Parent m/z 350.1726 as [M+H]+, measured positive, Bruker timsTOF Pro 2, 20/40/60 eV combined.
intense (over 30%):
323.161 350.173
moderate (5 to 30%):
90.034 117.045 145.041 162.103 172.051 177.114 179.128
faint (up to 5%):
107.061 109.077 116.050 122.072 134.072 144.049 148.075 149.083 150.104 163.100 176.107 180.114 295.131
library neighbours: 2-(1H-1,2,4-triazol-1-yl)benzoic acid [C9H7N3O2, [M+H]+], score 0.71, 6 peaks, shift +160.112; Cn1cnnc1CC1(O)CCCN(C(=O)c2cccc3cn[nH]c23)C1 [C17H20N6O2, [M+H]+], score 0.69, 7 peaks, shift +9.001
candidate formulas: C18H19N7O (+0.6 ppm), C12H24ClF4N5 (-0.9 ppm), C18H27N3S2 (+2.0 ppm), C17H24ClN5O (-4.6 ppm); 51 CHNOPSFCl formulas within 10 ppm
formula: C18H19N7O
smiles: CCNc1cc2c(nn1)CCN(C(=O)c1ccc(-n3cnnc3)cc1)C2
